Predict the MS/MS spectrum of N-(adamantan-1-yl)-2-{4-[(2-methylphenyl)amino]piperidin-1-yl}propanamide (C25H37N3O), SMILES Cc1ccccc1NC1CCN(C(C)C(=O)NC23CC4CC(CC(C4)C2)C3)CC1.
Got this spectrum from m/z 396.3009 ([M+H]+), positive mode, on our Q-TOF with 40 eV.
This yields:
[93.070, 2%] C7H9+ | [107.086, 2%] C8H11+ | [110.097, 9%] C7H12N+ | [135.117, 100%] C10H15+
[160.113, 38%] C11H14N+ | [164.144, 2%] C11H18N+ | [217.170, 34%] C14H21N2+ | [289.228, 13%] C18H29N2O+
[396.300, 6%] C25H38N3O+
